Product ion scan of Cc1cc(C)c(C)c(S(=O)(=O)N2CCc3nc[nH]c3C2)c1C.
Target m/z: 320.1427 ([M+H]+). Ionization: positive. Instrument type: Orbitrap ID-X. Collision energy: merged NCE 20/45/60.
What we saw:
Ion m/z	rel_int
91.054	2
94.052	56
95.060	7
96.068	5
105.070	8
122.071	7
123.079	8
133.101	42
151.112	13
161.107	5
227.155	4
320.143	100
